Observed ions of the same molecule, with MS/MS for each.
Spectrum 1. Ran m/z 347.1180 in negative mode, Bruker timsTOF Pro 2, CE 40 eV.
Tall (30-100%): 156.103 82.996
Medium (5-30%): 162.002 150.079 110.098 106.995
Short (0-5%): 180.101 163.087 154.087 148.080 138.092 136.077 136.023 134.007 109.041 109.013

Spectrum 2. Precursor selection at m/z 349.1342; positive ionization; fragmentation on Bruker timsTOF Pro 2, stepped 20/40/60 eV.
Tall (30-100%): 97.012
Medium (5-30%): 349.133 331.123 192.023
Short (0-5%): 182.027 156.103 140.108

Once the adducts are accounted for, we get 348.1253 from 347.1180 as [M-H]-; 348.1269 from 349.1342 as [M+H]+.
Q: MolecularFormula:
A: C16H20N4O3S
Q: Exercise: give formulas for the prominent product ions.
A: from the [M-H]- precursor, 156.103 C8H14NO2-; 138.092 C8H12NO-; 110.098 C7H12N-; 82.996 C4H3S-
Q: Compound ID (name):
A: 3-(1-{1-[(thiophen-2-yl)methyl]-1H-1,2,3-triazole-4-carbonyl}piperidin-2-yl)propanoic acid
Q: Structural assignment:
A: O=C(O)CCC1CCCCN1C(=O)c1cn(Cc2cccs2)nn1
